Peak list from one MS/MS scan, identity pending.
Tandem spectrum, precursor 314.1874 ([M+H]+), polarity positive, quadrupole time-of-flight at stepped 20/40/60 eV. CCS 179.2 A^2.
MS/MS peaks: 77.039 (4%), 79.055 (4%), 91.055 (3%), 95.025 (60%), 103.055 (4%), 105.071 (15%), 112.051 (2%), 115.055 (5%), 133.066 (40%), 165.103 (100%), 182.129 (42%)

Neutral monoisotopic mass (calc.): 313.1790
Q: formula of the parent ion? C18H24N3O2+
For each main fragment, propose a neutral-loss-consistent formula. 182.129 C9H16N3O+; 165.103 C9H13N2O+; 95.025 C4H3N2O+
Interpret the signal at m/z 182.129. C9H16N3O+
Loss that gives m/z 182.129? C9H8O
Substructure-indicative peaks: 91.055 = benzyl/tropylium, 77.039 = phenyl
Write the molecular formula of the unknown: C18H23N3O2
Index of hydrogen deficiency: 9
Anyone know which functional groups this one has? amide, alcohol, benzene ring, pyrazole
Give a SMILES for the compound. CCC(CC)n1ccc(C(=O)NC2c3ccccc3CC2O)n1
Putative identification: N-[(1S,2R)-2-hydroxy-2,3-dihydro-1H-inden-1-yl]-1-(pentan-3-yl)-1H-pyrazole-3-carboxamide
